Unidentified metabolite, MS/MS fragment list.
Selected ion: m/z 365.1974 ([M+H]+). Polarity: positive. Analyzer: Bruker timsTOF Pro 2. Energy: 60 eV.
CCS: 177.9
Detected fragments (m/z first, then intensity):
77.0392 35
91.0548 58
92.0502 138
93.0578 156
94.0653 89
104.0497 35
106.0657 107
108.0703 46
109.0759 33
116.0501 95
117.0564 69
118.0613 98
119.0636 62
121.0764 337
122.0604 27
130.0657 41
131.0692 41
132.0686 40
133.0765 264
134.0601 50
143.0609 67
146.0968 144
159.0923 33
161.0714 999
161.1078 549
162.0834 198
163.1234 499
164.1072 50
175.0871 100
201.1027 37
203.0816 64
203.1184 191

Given [M+H]+, one obtains M = 365.1974 - 1.0073 = 364.1901 Da.
Even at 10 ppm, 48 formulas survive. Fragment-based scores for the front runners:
C21H24N4O2 +0.5 ppm, 88%
C18H25FN4O3 -2.6 ppm, 88%
C19H29N2O3P -4.0 ppm, 89%
Result: C21H24N4O2 (+0.5 ppm, RDBE 12). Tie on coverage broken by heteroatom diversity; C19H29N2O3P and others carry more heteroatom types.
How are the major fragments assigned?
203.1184 C12H15N2O+, loss of C9H10N2O
163.1234 C10H15N2+, loss of C11H10N2O2
161.1078 C10H13N2+, loss of C11H12N2O2
161.0714 C9H9N2O+, loss of C12H16N2O
146.0968 C10H12N+, loss of C11H13N3O2
133.0765 C8H9N2+, loss of C13H16N2O2
121.0764 C7H9N2+, loss of C14H16N2O2
93.0578 C6H7N+, loss of C15H18N3O2
92.0502 C6H6N+, loss of C15H19N3O2
Parts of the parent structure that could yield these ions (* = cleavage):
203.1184 *CC(=O)Nc1cccc(N2CCCC2)c1
163.1234 *Nc1cccc(N2CCCC2)c1
161.1078 *Nc1cccc(N2CCCC2)c1
161.0714 *Cc1c(C)[nH]c(=O)c(C#N)c1C
Formula C21H24N4O2 - structure Cc1[nH]c(=O)c(C#N)c(C)c1CCC(=O)Nc1cccc(N2CCCC2)c1.
